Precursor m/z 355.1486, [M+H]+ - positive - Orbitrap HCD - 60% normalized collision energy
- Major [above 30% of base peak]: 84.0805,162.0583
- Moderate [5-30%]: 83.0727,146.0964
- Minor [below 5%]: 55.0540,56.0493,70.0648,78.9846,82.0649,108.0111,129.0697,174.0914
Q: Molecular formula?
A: C17H23FN2O3S
Q: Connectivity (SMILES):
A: CS(=O)(=O)N1CCCCC1C(=O)N1CCC(F)(c2ccccc2)C1
Q: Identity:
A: 2-(3-fluoro-3-phenylpyrrolidine-1-carbonyl)-1-methanesulfonylpiperidine
